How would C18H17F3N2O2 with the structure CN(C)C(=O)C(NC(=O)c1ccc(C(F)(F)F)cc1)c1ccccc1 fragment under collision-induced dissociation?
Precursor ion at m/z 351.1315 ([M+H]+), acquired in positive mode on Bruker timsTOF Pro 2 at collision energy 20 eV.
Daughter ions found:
abundant: 278.079. less abundant: 173.022,306.075. low abundance: 134.097.
CCS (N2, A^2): 179.1
